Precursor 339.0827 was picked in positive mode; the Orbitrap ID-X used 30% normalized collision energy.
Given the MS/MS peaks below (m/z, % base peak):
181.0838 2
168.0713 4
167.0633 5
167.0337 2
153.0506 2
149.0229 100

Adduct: [M+H]+
Formula: C17H13F3O4
Fragments: 149.0229 C8H5O3+
Groups: carboxylic acid; ester; benzene ring; trifluoromethyl
Smiles: CC(OC(=O)c1ccccc1C(=O)O)c1ccccc1C(F)(F)F
